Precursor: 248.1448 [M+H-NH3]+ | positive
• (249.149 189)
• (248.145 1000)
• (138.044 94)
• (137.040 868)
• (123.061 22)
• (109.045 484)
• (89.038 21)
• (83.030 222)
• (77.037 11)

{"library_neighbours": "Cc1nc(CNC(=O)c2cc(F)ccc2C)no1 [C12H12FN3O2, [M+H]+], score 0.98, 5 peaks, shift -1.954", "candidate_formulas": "C15H21FN2O (+1.1 ppm), C17H25Cl (-1.5 ppm), C13H26FO2P (-5.2 ppm); 9 CHNOPSFCl formulas within 10 ppm", "formula": "C15H21FN2O", "smiles": "Cc1ccc(F)c(C(=O)N2CCCC(C)C2CN)c1", "name": "1-[1-(2-fluoro-5-methylbenzoyl)-3-methylpiperidin-2-yl]methanamine", "instrument": "Bruker timsTOF Pro 2", "collision_energy": "20/40/60 eV combined", "ccs": "152.5"}
